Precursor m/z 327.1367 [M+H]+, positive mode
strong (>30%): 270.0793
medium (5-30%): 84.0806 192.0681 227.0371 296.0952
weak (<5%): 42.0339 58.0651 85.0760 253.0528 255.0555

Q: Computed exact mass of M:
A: 326.1298
Q: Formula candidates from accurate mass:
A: C18H19ClN4 (-1.2 ppm), C15H22N2O4S (-1.9 ppm), C13H16F2N6O2 (-2.6 ppm), C17H23ClO4 (+2.9 ppm), C15H19FN2O5 (+5.0 ppm); 27 CHNOPSFCl formulas within 5 ppm
Q: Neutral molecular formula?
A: C18H19ClN4
Q: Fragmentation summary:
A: 296.0952 C17H15ClN3+; 270.0793 C15H13ClN3+; 227.0371 C13H8ClN2+; 192.0681 C13H8N2+; 84.0806 C5H10N+; 42.0339 C2H4N+
Q: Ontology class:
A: Benzodiazepines / Dibenzodiazepines
Q: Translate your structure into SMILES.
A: CN1CCN(C2=Nc3cc(Cl)ccc3Nc3ccccc32)CC1
Q: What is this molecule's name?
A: clozapine
Q: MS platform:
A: Orbitrap ID-X
Q: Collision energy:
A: NCE 45
